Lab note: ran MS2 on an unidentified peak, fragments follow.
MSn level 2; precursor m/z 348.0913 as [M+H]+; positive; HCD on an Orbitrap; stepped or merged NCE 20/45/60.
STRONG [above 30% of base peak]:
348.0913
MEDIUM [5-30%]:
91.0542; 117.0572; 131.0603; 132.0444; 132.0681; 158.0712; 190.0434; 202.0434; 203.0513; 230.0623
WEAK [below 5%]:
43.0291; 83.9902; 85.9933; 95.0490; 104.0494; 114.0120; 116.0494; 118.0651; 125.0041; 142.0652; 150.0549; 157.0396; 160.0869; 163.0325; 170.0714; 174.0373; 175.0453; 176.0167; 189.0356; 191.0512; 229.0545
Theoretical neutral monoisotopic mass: 347.0841
Precursor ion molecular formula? C18H14N5OS+
Assigned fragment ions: 132.0444 C8H6NO+; 104.0494 C7H6N+; 91.0542 C7H7+
Write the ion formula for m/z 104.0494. C7H6N+
Which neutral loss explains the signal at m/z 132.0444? C10H8N4S
Any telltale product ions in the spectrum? 91.0542 = benzyl/tropylium
So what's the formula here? C18H13N5OS
rdbe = 15
Moieties: benzene ring
Annotation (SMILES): c1ccc(Cc2nnc3sc(Cc4noc5ccccc45)nn23)cc1
Assigned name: 3-[(3-benzyl[1,2,4]triazolo[3,4-b][1,3,4]thiadiazol-6-yl)methyl]-1,2-benzisoxazole
